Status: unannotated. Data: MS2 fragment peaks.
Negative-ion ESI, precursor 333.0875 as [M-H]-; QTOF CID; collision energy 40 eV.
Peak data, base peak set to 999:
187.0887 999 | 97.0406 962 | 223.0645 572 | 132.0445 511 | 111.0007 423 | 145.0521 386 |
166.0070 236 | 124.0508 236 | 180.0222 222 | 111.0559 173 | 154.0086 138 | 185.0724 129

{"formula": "C14H15ClN6O2", "groups": "amide, benzene ring, piperazine, aryl chloride", "name": "1-[4-(3-chlorobenzoyl)piperazin-1-yl]-2-(1H-1,2,3,4-tetrazol-1-yl)ethan-1-one", "smiles": "O=C(Cn1cnnn1)N1CCN(C(=O)c2cccc(Cl)c2)CC1"}
